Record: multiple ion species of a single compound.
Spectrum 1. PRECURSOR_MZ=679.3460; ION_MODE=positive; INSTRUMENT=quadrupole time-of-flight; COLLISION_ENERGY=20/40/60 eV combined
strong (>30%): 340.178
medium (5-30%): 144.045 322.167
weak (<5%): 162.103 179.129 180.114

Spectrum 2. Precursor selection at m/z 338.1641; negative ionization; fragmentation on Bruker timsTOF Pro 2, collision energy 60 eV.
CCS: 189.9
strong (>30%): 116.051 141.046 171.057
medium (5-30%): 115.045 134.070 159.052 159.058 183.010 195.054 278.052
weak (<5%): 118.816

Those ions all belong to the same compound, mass 339.1694 from 679.3460 as [2M+H]+; 339.1714 from 338.1641 as [M-H]-.
FORMULA	C18H21N5O2
FRAGMENTS	from the [M-H]- precursor, 171.057 C10H7N2O-, 159.058 C9H7N2O-, 116.051 C8H6N-, 115.045 C8H5N-
SMILES	Cn1cnnc1C1CC(O)C(CNC(=O)c2cccc3[nH]ccc23)C1
